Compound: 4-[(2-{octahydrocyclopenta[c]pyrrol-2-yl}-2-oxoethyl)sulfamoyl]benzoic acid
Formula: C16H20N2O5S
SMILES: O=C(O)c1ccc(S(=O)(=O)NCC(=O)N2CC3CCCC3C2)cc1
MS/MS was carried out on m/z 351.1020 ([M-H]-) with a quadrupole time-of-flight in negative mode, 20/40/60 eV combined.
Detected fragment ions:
m/z 77.039 (I=3) = C6H5-
m/z 92.049 (I=4) = C6H6N-
m/z 93.034 (I=2) = C6H5O-
m/z 139.993 (I=4) = C6H4O2S-
m/z 141.001 (I=56) = C6H5O2S-
m/z 156.012 (I=21) = C6H6NO2S-
m/z 213.034 (I=5) = C8H9N2O3S-
m/z 307.113 (I=100) = C15H19N2O3S-
m/z 351.101 (I=89) = C16H19N2O5S-
CCS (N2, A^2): 254.5
